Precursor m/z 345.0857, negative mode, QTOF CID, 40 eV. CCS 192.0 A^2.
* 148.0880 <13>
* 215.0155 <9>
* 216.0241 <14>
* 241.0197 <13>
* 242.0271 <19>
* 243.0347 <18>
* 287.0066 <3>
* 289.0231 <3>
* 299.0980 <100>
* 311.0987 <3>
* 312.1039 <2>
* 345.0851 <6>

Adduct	[M-H]-
Neutral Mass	346.0922
Candidate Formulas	C16H18N4OS2 (+2.2 ppm), C16H18F3O3P (-4.6 ppm), C9H15FN10S2 (+6.7 ppm), C16H15FN4O2S (+8.7 ppm); 100 CHNOPSFCl formulas within 10 ppm
Formula	C16H18N4OS2
Precursor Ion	C16H17N4OS2-
Groups	thioether, thiophene, pyrazole, pyrimidine
Smiles	CC(C)(C)n1cc(-c2nc3sc4c(c3c(=O)[nH]2)CCSC4)cn1
Name	5-(1-tert-butyl-1H-pyrazol-4-yl)-8,11-dithia-4,6-diazatricyclo[7.4.0.0,2,7]trideca-1(9),2(7),5-trien-3-one
